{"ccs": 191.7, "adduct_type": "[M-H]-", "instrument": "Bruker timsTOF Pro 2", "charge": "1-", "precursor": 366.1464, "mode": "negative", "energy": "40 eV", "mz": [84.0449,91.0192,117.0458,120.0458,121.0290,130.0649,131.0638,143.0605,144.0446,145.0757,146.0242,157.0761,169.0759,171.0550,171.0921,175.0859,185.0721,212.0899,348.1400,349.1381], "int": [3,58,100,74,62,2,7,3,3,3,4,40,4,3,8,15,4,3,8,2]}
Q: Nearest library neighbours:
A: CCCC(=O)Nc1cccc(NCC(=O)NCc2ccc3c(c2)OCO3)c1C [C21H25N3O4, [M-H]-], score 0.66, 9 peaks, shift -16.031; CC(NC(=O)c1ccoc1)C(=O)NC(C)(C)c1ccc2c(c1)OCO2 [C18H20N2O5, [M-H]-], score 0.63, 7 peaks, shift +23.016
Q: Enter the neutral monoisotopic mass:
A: 367.1532
Q: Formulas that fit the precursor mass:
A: C20H21N3O4 (+1.3 ppm), C19H24F2NO2P (+6.5 ppm), C17H31Cl2NOS (+9.1 ppm); 77 CHNOPSFCl formulas within 10 ppm
Q: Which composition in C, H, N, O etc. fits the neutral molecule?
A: C20H21N3O4
Q: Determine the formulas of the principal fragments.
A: 175.0859 C10H11N2O-; 171.0921 C11H11N2-; 169.0759 C11H9N2-; 157.0761 C10H9N2-; 121.0290 C7H5O2-; 120.0458 C7H6NO-; 117.0458 C7H5N2-; 91.0192 C6H3O-
Q: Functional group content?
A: amide; lactam; aniline nitrogen; benzene ring
Q: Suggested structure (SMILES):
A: O=C(CNc1ccccc1N1CCCC1=O)NCc1ccc2c(c1)OCO2
